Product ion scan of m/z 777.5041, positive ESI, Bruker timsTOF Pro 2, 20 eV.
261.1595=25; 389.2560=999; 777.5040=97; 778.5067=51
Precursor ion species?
[2M+H]+
MONOISOTOPIC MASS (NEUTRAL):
388.2474
Give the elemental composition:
C21H32N4O3
SMILES:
COc1cc(CNC(=O)N2CCC(C)C2)ccc1CNC(=O)N1CCC(C)C1
